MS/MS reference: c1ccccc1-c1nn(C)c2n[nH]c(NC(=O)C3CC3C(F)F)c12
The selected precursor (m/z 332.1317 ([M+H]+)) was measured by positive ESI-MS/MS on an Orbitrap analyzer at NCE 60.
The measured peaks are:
67.029 7
71.029 3 C4H4F+
81.045 10
91.035 4 C4H5F2+
95.049 3
104.049 17
116.050 7
128.050 3
129.045 3
131.060 4
143.060 7
155.060 4
170.071 46
184.087 4
197.082 100 C11H9N4+
224.093 3 C12H10N5+
